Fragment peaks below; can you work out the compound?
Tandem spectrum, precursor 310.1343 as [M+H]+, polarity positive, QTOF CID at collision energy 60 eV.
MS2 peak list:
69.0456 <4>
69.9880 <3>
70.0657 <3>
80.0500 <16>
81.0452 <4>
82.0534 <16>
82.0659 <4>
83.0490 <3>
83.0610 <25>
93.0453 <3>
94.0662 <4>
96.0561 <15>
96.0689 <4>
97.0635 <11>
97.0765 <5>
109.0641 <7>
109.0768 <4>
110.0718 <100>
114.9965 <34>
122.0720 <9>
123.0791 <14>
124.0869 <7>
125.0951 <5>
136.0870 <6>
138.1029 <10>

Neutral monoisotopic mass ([M+H]+): 310.1343 - 1.0073 = 309.1270 Da
Of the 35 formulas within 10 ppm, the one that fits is C13H19N5O2S (+3.5 ppm, RDBE 7).
Assigned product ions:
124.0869 C6H10N3+, loss of C7H10N2O2S
122.0720 C6H8N3+, loss of C7H12N2O2S
114.9965 C3H3N2OS+, loss of C10H17N3O
110.0718 C5H8N3+, loss of C8H12N2O2S
97.0765 C5H9N2+, loss of C8H11N3O2S
96.0689 C5H8N2+, loss of C8H12N3O2S
82.0534 C4H6N2+, loss of C9H14N3O2S
81.0452 C4H5N2+, loss of C9H15N3O2S
80.0500 C5H6N+, loss of C8H14N4O2S
Parts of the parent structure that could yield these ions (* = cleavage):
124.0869 *Nc1c[nH]nc1C(C)C
122.0720 *Nc1c[nH]nc1C(C)C
Identified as N(c1c[nH]nc1C(C)C)S(=O)(=O)c1ccnn1C1CCC1 (molecular formula C13H19N5O2S).
